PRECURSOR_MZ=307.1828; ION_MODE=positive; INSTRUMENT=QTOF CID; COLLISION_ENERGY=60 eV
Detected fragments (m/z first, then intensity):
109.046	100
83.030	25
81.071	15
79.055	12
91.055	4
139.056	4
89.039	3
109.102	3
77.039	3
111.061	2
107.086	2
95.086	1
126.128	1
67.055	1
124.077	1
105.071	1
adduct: [M+H]+
formula: C17H23FN2O2
name: N-[(5-fluoro-2-methoxyphenyl)methyl]-7-azaspiro[3.5]nonane-7-carboxamide
smiles: c1(F)ccc(OC)c(CNC(=O)N2CCC3(CCC3)CC2)c1
